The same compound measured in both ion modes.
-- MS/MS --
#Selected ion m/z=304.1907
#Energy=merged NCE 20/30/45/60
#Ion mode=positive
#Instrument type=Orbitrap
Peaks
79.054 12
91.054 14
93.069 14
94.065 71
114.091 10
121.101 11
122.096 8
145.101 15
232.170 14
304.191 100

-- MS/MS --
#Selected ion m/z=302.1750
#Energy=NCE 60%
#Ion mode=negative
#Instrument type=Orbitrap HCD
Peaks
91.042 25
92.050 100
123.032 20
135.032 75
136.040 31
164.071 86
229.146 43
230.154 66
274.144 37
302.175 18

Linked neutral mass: 303.1834 from 304.1907 as [M+H]+, 303.1823 from 302.1750 as [M-H]-
Formula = C18H25NO3
Fragments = from the [M+H]+ precursor, 232.170 C15H22NO+, 94.065 C6H8N+, 93.069 C7H9+, 91.054 C7H7+, 79.054 C6H7+
Smiles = CCOC(=O)c1ccc(NC(=O)CCC2CCCCC2)cc1
